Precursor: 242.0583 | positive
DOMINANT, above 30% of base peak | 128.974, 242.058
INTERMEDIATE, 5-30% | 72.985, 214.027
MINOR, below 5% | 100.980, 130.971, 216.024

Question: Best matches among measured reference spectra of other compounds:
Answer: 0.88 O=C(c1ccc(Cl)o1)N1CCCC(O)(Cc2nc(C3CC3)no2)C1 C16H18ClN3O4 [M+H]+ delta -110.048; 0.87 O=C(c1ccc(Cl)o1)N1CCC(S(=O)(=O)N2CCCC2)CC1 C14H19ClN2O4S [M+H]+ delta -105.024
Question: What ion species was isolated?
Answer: [M+H-CH3OH]+
Question: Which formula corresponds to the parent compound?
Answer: C12H16ClNO4
Question: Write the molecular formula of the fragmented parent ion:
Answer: C11H13ClNO3+
Question: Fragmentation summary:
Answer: 214.027 C9H9ClNO3+; 128.974 C5H2ClO2+; 72.985 C3H2Cl+
Question: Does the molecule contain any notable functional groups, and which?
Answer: amide, methoxy, morpholine, furan, aryl chloride
Question: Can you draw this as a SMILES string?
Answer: COCCC1COCCN1C(=O)c1ccc(Cl)o1
Question: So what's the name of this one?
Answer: 4-(5-chlorofuran-2-carbonyl)-3-(2-methoxyethyl)morpholine
Question: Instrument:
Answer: Bruker timsTOF Pro 2
Question: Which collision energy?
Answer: 20/40/60 eV combined
Question: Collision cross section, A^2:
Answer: 147.3
